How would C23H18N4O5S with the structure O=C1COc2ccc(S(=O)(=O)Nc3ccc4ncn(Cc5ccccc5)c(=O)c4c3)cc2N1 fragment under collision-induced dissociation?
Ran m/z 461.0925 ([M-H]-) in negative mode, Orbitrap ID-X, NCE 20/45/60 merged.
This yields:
148.0392 121; 159.0425 351; 212.0006 123; 222.0656 238
264.0633 108; 305.0660 309; 306.0737 205; 341.0326 169
369.0275 230; 370.0352 120; 419.0797 110 [C21H15N4O4S-]; 461.0905 999 [C23H17N4O5S-]
